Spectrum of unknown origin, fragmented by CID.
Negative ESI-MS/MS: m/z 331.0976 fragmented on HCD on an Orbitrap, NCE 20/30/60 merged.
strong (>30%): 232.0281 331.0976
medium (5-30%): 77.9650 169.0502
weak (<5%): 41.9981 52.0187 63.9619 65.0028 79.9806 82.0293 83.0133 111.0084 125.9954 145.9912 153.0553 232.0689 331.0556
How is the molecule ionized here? [M-H]-
Which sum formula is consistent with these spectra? C13H20N2O6S
Identify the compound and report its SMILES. CCCCNC(=O)NS(=O)(=O)c1ccc(C(=O)OC(C)C)o1
